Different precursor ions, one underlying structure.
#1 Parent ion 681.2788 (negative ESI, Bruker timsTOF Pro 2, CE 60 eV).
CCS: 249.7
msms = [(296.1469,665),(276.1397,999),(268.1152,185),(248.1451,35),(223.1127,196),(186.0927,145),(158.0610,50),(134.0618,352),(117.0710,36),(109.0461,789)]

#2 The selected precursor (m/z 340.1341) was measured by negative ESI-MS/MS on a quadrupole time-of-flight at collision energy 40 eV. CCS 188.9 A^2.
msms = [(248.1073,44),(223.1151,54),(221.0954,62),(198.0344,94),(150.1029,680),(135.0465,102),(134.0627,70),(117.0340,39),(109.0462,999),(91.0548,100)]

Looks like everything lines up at 341.1430 from 681.2788 as [2M-H]-, 341.1414 from 340.1341 as [M-H]- neutral.
1. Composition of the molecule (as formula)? C20H20FNO3
2. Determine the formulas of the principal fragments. from the [2M-H]- precursor, 276.1397 C19H18NO-; 186.0927 C12H12NO-; 158.0610 C10H8NO-; 117.0710 C9H9-; 109.0461 C7H6F-
3. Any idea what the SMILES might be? O=C(O)Cc1cccc(C(=O)NC2(Cc3cccc(F)c3)CCC2)c1
